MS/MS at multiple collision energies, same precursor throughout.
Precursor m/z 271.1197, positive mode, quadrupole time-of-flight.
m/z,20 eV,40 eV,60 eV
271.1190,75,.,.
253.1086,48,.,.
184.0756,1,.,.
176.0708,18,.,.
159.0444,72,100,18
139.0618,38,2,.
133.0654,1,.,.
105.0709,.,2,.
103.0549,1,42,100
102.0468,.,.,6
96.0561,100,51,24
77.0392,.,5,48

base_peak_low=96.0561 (C4H6N3+); base_peak_high=103.0549 (C8H7+)
ADDUCT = [M+H]+
FRAGMENTS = 253.1086 C14H13N4O+, 176.0708 C10H10NO2+, 159.0444 C10H7O2+, 139.0618 C5H7N4O+, 103.0549 C8H7+, 96.0561 C4H6N3+, 77.0392 C6H5+
FORMULA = C14H14N4O2
SMILES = C(Cc1nnc[nH]1)NC(=O)c1cc2cc(C)ccc2o1
